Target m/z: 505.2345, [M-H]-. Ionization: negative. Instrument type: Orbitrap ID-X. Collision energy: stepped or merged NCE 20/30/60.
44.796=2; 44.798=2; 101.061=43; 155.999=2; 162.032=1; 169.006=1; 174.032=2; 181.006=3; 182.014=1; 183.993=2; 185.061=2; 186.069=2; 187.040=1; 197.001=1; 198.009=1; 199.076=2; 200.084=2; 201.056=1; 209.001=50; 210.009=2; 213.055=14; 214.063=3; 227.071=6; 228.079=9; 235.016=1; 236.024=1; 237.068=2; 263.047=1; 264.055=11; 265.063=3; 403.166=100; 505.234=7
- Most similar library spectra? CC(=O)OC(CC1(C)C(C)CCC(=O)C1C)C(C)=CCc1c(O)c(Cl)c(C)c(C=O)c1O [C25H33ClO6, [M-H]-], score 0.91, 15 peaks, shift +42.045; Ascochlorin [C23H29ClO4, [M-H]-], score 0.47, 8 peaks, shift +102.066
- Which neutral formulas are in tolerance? C29H34N2O6 (+0.2 ppm), C24H41Cl2FN4S (+0.9 ppm), C16H40Cl2N10O2S (-3.1 ppm), C28H39ClO6 (-3.4 ppm), C27H36F6S (-4.8 ppm); 132 CHNOPSFCl formulas within 5 ppm
- Molecular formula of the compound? C28H39ClO6
- Seeing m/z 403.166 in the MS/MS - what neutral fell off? C5H10O2
- Name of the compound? Cylindrol A4
- Propose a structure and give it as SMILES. C1(C)CCC(=O)C(C)C1(C)CC(OC(=O)CC(C)C)C(C)=CCc1c(O)c(Cl)c(C)c(C=O)c1O
